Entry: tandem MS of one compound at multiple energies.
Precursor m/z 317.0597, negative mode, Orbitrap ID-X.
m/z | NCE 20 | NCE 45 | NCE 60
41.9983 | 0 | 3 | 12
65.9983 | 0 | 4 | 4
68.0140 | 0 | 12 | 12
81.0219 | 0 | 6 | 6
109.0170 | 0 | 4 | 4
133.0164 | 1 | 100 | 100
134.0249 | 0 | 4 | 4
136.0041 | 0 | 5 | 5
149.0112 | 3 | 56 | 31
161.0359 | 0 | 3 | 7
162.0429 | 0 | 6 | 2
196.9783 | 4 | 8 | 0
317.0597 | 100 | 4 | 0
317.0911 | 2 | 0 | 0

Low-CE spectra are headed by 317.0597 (C15H13N2O4S-); high-CE spectra are headed by 133.0164 (C7H3NO2-).
{"adduct": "[M-H]-", "formula": "C15H14N2O4S", "smiles": "CN(Cc1ccccc1)S(=O)(=O)c1ccc2[nH]c(=O)oc2c1"}
